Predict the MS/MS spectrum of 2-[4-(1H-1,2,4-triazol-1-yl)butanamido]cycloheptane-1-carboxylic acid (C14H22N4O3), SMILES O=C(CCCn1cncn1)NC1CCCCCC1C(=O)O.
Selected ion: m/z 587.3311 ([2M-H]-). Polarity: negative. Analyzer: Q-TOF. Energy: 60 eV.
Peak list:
>30%	156.103 [C8H14NO2-]	293.162 [C14H21N4O3-]
5-30%	68.025 [C2H2N3-]	153.078 [C6H9N4O-]
CCS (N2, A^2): 241.9
